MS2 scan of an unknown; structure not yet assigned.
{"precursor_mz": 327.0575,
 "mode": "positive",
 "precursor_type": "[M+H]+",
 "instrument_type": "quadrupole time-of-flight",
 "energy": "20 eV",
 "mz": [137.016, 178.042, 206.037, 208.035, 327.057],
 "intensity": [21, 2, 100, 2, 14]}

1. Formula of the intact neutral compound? C14H15ClN2O3S
2. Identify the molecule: 2-{[5-(4-chlorophenyl)-4-methyl-1,3-oxazol-2-yl]methyl}-1lambda6,2-thiazolidine-1,1-dione
3. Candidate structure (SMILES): Cc1nc(CN2CCCS2(=O)=O)oc1-c1ccc(Cl)cc1
